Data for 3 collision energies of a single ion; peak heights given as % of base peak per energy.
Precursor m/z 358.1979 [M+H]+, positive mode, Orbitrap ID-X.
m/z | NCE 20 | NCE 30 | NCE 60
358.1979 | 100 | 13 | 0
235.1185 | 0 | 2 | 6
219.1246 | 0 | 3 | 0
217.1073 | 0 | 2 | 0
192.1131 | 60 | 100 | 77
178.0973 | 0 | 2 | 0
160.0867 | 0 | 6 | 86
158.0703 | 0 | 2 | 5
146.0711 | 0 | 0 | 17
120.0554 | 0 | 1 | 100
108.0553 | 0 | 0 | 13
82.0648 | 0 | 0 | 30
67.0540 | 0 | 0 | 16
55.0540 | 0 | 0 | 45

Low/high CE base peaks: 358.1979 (C17H24N7O2+) / 120.0554 (C6H6N3+).
{"fragments": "192.1131 C10H14N3O+, 160.0867 C9H10N3+, 146.0711 C8H8N3+, 120.0554 C6H6N3+, 108.0553 C5H6N3+, 82.0648 C5H8N+, 67.0540 C5H7+, 55.0540 C4H7+", "formula": "C17H23N7O2", "smiles": "COC1CC(CNC(=O)c2cn(CC3CC3)nn2)N(c2ccncn2)C1"}
